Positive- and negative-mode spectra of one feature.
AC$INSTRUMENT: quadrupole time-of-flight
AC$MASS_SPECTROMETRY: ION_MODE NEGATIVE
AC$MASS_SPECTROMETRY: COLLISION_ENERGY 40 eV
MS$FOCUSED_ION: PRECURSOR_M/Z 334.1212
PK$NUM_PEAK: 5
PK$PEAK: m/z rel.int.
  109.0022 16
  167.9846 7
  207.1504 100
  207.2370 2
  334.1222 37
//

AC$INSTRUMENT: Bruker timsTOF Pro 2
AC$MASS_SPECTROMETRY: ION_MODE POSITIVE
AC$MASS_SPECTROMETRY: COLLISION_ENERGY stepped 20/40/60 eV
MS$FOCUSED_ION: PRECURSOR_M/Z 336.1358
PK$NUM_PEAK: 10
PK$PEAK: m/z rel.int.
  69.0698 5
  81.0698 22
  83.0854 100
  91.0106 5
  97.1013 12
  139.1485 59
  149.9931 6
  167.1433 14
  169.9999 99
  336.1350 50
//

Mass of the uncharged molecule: 335.1285 from 334.1212 as [M-H]-, 335.1285 from 336.1358 as [M+H]+.
Molecular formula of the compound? C14H20F3N3OS. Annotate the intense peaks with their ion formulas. from the [M-H]- precursor, 167.9846 C3HF3N3S-. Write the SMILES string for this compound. CC(C)(C)C1CCC(C(=O)Nc2nnc(C(F)(F)F)s2)CC1.
